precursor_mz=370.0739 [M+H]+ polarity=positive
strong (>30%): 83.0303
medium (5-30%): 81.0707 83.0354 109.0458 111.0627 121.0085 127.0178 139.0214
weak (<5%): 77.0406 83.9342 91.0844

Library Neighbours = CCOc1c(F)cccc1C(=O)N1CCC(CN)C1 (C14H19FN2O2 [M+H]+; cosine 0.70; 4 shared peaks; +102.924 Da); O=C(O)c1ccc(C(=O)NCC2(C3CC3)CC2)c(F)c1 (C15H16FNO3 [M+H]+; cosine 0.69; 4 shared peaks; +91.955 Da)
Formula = C14H15F4NO4S
Fragments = 121.0085 C7H2FO+, 81.0707 C6H9+
Groups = carboxylic acid; sulfonamide; benzene ring; trifluoromethyl; aryl fluoride
Smiles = O=C(O)c1ccc(S(=O)(=O)NC2CCCCC2C(F)(F)F)c(F)c1
Instrument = Bruker timsTOF Pro 2
Collision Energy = 60 eV
Ccs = 172.1
